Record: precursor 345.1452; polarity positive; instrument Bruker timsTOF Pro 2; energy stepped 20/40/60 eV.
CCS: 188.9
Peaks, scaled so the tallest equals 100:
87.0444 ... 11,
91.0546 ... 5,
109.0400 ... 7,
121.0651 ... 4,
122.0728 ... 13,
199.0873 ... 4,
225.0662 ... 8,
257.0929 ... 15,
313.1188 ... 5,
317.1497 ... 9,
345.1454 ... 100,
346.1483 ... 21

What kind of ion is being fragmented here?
[M+H]+
Annotated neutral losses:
CO (carbon monoxide) to 317.1497, CH4O (methanol) to 313.1188, C4H8O2 (C4H8O2) to 257.0929
Formula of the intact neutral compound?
C18H20N2O5
Canonical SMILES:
COc1cc(C)ccc1Oc1ccc(NC(=O)C2COCCO2)cn1
Name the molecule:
N-[6-(2-methoxy-4-methylphenoxy)pyridin-3-yl]-1,4-dioxane-2-carboxamide
